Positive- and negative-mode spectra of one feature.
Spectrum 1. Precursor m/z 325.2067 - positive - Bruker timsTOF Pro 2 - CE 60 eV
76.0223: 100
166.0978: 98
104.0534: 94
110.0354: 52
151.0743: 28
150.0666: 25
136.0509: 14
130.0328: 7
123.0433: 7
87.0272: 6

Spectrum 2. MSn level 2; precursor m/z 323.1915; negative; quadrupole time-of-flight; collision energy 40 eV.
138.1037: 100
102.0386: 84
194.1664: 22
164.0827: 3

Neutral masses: 324.1994 from 325.2067 as [M+H]+, 324.1988 from 323.1915 as [M-H]-.
{"formula": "C16H28N4OS", "fragments": "from the [M+H]+ precursor, 166.0978 C8H12N3O+, 130.0328 C5H8NOS+, 104.0534 C4H10NS+, 87.0272 C4H7S+, 76.0223 C2H6NS+", "smiles": "CC(C)(C)c1cc(NC(=O)N2CCSCC2)n(C(C)(C)C)n1", "name": "N-(1,3-di-tert-butyl-1H-pyrazol-5-yl)thiomorpholine-4-carboxamide"}
